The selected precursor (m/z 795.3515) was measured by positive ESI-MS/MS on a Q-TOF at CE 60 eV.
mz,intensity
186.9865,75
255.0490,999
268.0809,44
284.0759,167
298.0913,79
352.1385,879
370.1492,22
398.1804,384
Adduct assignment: [2M+H]+
What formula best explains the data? C20H28FNO4S
Rings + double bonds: 7
What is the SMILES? CCOCC1CCCN(C(=O)c2cc(S(=O)(=O)C3CCCC3)ccc2F)C1
